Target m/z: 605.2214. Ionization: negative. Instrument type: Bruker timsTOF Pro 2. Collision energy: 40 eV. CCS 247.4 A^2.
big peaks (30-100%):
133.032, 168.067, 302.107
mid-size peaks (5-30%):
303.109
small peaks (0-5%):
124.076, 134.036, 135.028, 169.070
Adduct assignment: [2M-H]-
Give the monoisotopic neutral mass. 303.1140
Formula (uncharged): C13H21NO5S
What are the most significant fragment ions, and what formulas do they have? 302.107 C13H20NO5S-, 168.067 C8H10NO3-, 133.032 C5H9O2S-
Proposed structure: O=C(O)C1CCN(C(=O)CCS(=O)(=O)C2CCCC2)C1
